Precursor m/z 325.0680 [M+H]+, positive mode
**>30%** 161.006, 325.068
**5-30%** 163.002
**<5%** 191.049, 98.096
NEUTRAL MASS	324.0602
CANDIDATE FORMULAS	C14H14ClFN4S (-1.4 ppm), C14H16N2O3S2 (+1.5 ppm), C11H15ClF2N4OS (-4.9 ppm), C12H13N4O5P (-5.0 ppm), C25H8O (+9.9 ppm); 92 CHNOPSFCl formulas within 10 ppm
FORMULA	C14H16N2O3S2
FRAGMENTS	191.049 C6H11N2O3S+; 161.006 C9H5OS+
SMILES	NS(=O)(=O)CC1CCN(C(=O)c2cc3ccccc3s2)C1
INSTRUMENT	Bruker timsTOF Pro 2
COLLISION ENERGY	20 eV
CCS	169.1
